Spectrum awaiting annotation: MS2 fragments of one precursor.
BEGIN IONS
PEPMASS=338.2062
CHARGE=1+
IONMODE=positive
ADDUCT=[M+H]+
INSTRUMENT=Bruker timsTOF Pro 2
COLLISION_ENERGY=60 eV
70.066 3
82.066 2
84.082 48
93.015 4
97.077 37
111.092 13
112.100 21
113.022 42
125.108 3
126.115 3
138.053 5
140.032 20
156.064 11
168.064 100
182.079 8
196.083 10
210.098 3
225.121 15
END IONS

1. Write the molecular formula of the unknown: C15H26F3N3O2
2. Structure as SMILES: CC(C(=O)N1CCCCC1)N1CCN(CC(O)C(F)(F)F)CC1
